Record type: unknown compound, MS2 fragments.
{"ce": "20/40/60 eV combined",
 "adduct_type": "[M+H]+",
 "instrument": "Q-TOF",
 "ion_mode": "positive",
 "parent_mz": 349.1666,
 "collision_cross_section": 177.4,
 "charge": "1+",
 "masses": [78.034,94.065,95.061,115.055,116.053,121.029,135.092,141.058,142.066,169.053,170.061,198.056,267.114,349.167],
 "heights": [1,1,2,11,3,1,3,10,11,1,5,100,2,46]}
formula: C20H20N4O2
smiles: Cn1cc(C2CCCN2C(=O)c2ccc(Oc3cccnc3)cc2)cn1
